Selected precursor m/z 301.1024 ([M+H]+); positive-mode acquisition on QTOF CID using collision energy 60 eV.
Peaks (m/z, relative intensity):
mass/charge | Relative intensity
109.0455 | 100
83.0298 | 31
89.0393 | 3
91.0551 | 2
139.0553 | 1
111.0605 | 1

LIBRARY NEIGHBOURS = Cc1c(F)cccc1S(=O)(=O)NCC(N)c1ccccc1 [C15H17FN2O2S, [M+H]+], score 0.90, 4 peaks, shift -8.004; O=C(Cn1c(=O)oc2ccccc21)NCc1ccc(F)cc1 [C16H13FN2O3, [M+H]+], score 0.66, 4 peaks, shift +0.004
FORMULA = C13H17FN2O3S
FRAGMENTS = 109.0455 C7H6F+, 83.0298 C5H4F+
RDBE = 6
GROUPS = amide; imide; methoxy; urea; thioether; benzene ring; aryl fluoride
NAME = 3-ethyl-1-(2-{[(5-fluoro-2-methoxyphenyl)methyl]sulfanyl}acetyl)urea
SMILES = CCNC(=O)NC(=O)CSCc1cc(F)ccc1OC
